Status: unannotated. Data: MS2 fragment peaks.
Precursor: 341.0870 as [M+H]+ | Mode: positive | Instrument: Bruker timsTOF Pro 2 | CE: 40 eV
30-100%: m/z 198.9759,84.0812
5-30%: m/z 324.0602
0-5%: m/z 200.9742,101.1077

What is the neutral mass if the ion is [M+H]+? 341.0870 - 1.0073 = 340.0797 Da.
Allowing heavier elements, C15H21BrN2O2 fits at +3.2 ppm (RDBE 6).
Peak-by-peak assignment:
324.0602 C15H19BrNO2+, loss of ammonia (H3N)
198.9759 C8H8BrO+, loss of C7H14N2O
101.1077 C5H13N2+, loss of C10H9BrO2
84.0812 C5H10N+, loss of C10H12BrNO2
Which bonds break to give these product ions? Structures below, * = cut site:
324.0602 *CC1CCCN1C(=O)CCc1ccc(OC)c(Br)c1
198.9759 *Cc1ccc(OC)c(Br)c1
101.1077 *N1CCCC1CN
Structure: COc1ccc(CCC(=O)N2CCCC2CN)cc1Br (C15H21BrN2O2).
A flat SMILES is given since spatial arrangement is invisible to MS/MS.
